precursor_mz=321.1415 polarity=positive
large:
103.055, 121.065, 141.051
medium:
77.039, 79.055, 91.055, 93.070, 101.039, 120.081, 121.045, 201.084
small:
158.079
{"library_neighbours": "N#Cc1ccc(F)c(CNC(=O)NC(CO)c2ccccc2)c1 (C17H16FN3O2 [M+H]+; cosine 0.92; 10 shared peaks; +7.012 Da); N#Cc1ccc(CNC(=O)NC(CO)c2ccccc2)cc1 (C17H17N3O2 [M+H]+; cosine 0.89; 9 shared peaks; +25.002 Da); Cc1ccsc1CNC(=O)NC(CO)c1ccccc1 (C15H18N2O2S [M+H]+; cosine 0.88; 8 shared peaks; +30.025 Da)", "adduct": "[M+H]+", "neutral_mass": "320.1336", "candidate_formulas": "C17H18F2N2O2 (+1.8 ppm), C20H17FN2O (+5.4 ppm), C13H25N2O3PS (+5.9 ppm); 44 CHNOPSFCl formulas within 10 ppm", "formula": "C17H18F2N2O2", "smiles": "O=C(NCCc1cc(F)ccc1F)NC(CO)c1ccccc1", "instrument": "Bruker timsTOF Pro 2", "collision_energy": "40 eV", "ccs": "170.5"}
